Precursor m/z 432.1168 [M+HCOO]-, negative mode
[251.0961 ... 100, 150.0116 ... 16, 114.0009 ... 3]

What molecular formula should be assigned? C17H23ClFN3O2S
Which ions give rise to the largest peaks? 251.0961 C13H16ClN2O-, 150.0116 C8H5ClN-, 114.0009 C4H4NOS-
Which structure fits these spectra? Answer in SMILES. CC1CN(C(CNC(=O)C2CSCN2)c2c(F)cccc2Cl)CCO1
Compound: N-[2-(2-chloro-6-fluorophenyl)-2-(2-methylmorpholin-4-yl)ethyl]-1,3-thiazolidine-4-carboxamide
MS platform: Bruker timsTOF Pro 2
Energy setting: 40 eV
CCS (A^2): 197.6
